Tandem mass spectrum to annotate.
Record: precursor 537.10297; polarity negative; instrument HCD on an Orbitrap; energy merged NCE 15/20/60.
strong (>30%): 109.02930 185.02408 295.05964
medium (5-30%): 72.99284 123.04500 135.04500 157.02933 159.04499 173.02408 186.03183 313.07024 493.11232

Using [M-H]-, the arithmetic 537.10297 + 1.0073 gives 538.1102 Da for M.
356 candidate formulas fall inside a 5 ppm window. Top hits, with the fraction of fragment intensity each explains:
C22H23ClN4O10 0.0 ppm, 100%
C21H23N4O11P +0.3 ppm, 100%
C27H22O12 -1.6 ppm, 100%
Parsimony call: C27H22O12 (-1.6 ppm, RDBE 17) beats C22H23ClN4O10, which covers the fragments equally but needs more heteroatom kinds.
Observed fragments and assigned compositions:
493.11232 C26H21O10-, loss of carbon dioxide (CO2)
295.05964 C17H11O5-, loss of C10H10O7
186.03183 C11H6O3-, loss of C16H15O9
185.02408 C11H5O3-, loss of C16H16O9
159.04499 C10H7O2-, loss of C17H14O10
135.04500 C8H7O2-, loss of C19H14O10
109.02930 C6H5O2-, loss of C21H16O10
Observed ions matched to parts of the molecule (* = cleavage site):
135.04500 *C(*)Cc1ccc(O)c(O)c1
Output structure O=C(O)C=Cc1ccc(O)c2c1C(C(=O)OC(Cc1ccc(O)c(O)c1)C(=O)O)C(c1ccc(O)c(O)c1)O2, formula C27H22O12.
